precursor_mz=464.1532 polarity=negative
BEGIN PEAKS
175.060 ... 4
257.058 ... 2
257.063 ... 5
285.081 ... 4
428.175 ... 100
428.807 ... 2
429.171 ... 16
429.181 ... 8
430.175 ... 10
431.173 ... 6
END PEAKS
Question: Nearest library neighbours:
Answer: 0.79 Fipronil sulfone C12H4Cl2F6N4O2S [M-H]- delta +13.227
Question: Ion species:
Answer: [M+Cl]-
Question: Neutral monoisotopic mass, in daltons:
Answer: 429.1819
Question: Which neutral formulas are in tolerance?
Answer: C15H33Cl2N7OS (-1.5 ppm), C23H28ClF4N (-2.0 ppm), C17H26F2N7O2P (-3.7 ppm), C23H28ClN3O3 (+4.4 ppm), C19H26F3N5OS (+6.5 ppm); 133 CHNOPSFCl formulas within 10 ppm
Question: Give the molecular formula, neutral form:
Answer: C23H28ClN3O3
Question: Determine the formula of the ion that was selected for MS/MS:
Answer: C23H28Cl2N3O3-
Question: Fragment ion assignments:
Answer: 428.175 C23H27ClN3O3-
Question: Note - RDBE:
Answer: 11
Question: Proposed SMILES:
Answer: O=C(Nc1ccc(Cl)c(CN2CCOCC2)c1)c1cccc(CN2CCOCC2)c1
Question: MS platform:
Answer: Bruker timsTOF Pro 2
Question: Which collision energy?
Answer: 40 eV
Question: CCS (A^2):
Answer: 230.1
